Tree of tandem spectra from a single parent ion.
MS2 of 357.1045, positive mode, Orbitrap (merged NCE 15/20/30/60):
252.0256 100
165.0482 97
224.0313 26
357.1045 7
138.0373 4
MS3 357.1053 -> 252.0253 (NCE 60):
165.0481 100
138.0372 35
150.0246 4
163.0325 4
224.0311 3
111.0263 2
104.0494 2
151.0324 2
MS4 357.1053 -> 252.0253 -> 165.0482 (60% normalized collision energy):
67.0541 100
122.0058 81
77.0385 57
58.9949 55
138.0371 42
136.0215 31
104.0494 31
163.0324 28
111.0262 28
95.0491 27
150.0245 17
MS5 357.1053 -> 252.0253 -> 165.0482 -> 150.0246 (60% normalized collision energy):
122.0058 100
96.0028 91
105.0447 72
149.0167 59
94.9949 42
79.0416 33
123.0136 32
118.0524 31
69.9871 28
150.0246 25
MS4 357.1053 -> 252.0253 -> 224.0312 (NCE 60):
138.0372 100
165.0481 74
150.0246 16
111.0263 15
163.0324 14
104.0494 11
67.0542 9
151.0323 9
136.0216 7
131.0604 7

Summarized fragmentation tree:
C14H21N4O3S2+ -(C4H11NO2)-> C10H10N3OS2+ -(C2HNOS)-> C8H9N2S+ -(CH3)-> C7H6N2S+
C14H21N4O3S2+ -(C4H11NO2)-> C10H10N3OS2+ -(CO)-> C9H10N3S2+
{"adduct": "[M+H]+", "formula": "C14H20N4O3S2", "smiles": "Cc1sc2nc(SCC(=O)NCCOCCO)nc(N)c2c1C"}
